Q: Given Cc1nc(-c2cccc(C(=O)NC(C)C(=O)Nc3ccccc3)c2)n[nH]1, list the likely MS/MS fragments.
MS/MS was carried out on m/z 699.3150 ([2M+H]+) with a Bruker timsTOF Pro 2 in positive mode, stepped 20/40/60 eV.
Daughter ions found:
350.1618 60 C19H20N5O2+
257.1040 95 C13H13N4O2+
229.1084 55 C12H13N4O+
186.0665 100 C10H8N3O+
158.0725 3 C9H8N3+
